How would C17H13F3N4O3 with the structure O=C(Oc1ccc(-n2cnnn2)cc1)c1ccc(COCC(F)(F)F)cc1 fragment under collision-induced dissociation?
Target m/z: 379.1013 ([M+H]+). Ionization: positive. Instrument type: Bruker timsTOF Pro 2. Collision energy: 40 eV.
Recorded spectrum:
-----
217.0477/100 C10H8F3O2+
89.0388/25 C7H5+
189.0526/12 C9H8F3O+
118.0420/9
-----
